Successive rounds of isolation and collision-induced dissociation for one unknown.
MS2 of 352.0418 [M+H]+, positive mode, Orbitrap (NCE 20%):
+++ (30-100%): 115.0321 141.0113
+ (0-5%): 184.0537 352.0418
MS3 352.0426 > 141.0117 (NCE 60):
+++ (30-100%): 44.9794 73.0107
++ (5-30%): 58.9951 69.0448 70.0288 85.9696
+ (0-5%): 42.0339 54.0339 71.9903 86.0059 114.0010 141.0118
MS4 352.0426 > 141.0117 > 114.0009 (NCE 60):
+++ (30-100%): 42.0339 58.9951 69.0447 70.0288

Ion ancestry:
C14H14N3O4S2+ -(C9H9NO3S)-> C5H5N2OS+ -(CHN)-> C4H4NOS+
{"formula": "C14H13N3O4S2", "smiles": "Cc1cnc(NC(=O)C2=C(O)c3ccccc3S(=O)(=O)N2C)s1", "name": "meloxicam"}
